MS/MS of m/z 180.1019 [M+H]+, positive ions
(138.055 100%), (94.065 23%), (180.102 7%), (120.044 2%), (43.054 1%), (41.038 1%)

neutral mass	179.0946
formula	C10H13NO2
precursor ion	C10H14NO2+
fragments	138.055 C7H8NO2+, 94.065 C6H8N+
groups	carboxylic acid; aniline nitrogen; benzene ring
smiles	CC(C)Nc1cccc(C(=O)O)c1
instrument	Orbitrap ID-X
collision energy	NCE 20%
